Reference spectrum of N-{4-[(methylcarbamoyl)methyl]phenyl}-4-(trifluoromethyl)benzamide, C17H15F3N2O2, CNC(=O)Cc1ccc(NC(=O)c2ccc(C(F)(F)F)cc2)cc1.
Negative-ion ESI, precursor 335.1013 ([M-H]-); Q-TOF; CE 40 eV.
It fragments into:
ions = [(145.0269,999),(132.0459,487),(277.0727,105),(335.1013,95)]
